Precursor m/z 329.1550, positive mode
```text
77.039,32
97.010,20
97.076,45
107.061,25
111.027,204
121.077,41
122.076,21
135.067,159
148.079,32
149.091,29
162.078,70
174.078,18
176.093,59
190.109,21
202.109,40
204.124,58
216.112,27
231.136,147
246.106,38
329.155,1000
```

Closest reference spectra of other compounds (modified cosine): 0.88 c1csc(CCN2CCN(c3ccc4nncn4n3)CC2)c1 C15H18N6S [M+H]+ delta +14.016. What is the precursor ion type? [M+H]+. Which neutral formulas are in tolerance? C20H21FO3 (+0.8 ppm), C18H23F3S (+1.4 ppm), C16H20N6S (+2.2 ppm), C14H30Cl2N2S (-9.0 ppm); 49 CHNOPSFCl formulas within 10 ppm. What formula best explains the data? C16H20N6S. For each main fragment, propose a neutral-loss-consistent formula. 231.136 C11H15N6+; 204.124 C10H14N5+; 202.109 C10H12N5+; 176.093 C8H10N5+; 162.078 C7H8N5+; 135.067 C6H7N4+; 111.027 C6H7S+; 97.076 C5H9N2+. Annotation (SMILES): Cc1nnc2ccc(N3CCN(CCc4cccs4)CC3)nn12. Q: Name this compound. 1-{3-methyl-[1,2,4]triazolo[4,3-b]pyridazin-6-yl}-4-[2-(thiophen-2-yl)ethyl]piperazine. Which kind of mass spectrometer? Bruker timsTOF Pro 2. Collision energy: stepped 20/40/60 eV. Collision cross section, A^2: 183.6.
